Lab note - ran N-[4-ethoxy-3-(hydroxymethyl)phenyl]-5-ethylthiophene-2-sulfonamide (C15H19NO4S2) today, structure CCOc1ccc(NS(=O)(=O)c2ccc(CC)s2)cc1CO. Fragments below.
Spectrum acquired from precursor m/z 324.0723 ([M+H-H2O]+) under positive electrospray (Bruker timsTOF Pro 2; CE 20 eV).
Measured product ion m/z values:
174.989 (999, C6H7O2S2+), 324.073 (272, C15H18NO3S2+), 149.084 (233, C9H11NO+), 148.076 (226, C9H10NO+), 260.110 (190), 176.984 (108), 158.993 (93, C6H7OS2+), 121.089 (92, C8H11N+)
